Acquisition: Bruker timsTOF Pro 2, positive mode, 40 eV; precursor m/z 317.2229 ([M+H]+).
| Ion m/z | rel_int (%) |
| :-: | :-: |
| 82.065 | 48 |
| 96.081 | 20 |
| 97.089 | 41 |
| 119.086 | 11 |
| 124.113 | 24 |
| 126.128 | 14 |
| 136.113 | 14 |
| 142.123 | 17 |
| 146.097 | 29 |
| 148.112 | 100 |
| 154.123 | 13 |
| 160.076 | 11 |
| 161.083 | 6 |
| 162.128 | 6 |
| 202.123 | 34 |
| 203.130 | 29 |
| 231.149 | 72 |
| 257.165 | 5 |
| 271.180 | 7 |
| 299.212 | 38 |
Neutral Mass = 316.2151
Precursor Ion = C19H29N2O2+
Fragments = 299.212 C19H27N2O+, 231.149 C14H19N2O+, 148.112 C10H14N+, 97.089 C6H11N+, 82.065 C5H8N+
Neutral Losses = H2O (water) to 299.212
Formula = C19H28N2O2
Rdbe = 7
Groups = lactam, alcohol, tertiary amine, benzene ring, piperidine
Smiles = Cc1cc(C)c(N2CCC(N3CCC(O)C(C)C3)C2=O)c(C)c1
